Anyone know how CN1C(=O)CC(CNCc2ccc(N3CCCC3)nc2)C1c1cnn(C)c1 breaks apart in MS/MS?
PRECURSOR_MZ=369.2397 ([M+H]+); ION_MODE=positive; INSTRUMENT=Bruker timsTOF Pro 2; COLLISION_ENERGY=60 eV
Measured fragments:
92.0499 : 3.8 / 106.0657 : 28.6 / 107.0626 : 9.0 / 118.0655 : 6.8 / 119.0631 : 6.4 / 132.0748 : 7.6 / 133.0772 : 47.8 / 134.0914 : 12.4 / 147.0919 : 3.6 / 149.1075 : 5.1 / 160.0999 : 3.6 / 161.1077 : 100.0
Collision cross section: 192.3
